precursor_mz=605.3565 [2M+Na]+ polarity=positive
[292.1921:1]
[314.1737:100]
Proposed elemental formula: C17H25NO3. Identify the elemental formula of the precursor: C34H50N2NaO6+. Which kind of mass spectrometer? Bruker timsTOF Pro 2. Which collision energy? 20/40/60 eV combined. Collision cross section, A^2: 260.8.
